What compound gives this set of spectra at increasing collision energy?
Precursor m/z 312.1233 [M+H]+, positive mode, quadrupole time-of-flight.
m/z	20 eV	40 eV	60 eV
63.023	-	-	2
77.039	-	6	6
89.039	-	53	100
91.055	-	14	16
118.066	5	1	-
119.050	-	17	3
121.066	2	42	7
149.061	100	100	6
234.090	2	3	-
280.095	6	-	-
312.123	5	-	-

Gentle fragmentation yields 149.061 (C9H9O2+) as the main ion, while stronger fragmentation makes 89.039 (C7H5+) the main ion.
1. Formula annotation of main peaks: 149.061 C9H9O2+; 121.066 C8H9O+; 119.050 C8H7O+; 91.055 C7H7+; 89.039 C7H5+
2. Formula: C18H17NO4
3. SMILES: COCc1cccc(C(=O)N2CC(C(=O)O)c3ccccc32)c1
